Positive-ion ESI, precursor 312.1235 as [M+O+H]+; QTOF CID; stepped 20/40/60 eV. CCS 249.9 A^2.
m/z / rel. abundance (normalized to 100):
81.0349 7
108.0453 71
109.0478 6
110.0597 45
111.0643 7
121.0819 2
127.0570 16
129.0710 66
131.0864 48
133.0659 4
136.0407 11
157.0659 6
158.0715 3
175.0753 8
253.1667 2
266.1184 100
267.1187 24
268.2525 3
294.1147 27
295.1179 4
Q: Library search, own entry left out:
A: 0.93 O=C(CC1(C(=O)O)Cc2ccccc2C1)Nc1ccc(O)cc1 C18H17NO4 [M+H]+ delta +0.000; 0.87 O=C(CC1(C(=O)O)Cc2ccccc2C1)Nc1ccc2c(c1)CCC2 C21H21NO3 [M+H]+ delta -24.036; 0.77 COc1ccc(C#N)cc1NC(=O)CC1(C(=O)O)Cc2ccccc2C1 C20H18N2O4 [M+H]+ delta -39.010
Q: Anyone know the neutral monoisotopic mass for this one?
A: 295.1220
Q: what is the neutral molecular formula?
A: C15H18FNO4
Q: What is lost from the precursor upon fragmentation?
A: H2O (water) to 294.1147; CH2O2 (formic acid (or H2O + CO)) to 266.1184
Q: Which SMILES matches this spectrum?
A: O=C(COc1ccccc1F)NC1CCC(C(=O)O)CC1
